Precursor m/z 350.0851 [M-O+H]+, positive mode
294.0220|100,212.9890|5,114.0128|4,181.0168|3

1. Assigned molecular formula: C16H20BrN3O2
2. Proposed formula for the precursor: C16H21BrN3O+
3. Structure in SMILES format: Cc1nc2ccc(Br)cn2c1C(=O)N1CC(C)CC(CO)C1
4. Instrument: Bruker timsTOF Pro 2
5. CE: 20 eV
6. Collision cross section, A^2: 185.1
